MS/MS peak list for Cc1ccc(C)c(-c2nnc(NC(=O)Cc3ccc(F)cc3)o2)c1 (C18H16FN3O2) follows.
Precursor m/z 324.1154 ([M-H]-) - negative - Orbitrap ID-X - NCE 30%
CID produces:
high [> 30 %]: m/z 177.046 188.082
mid [5–30 %]: m/z 145.076 173.071 324.114
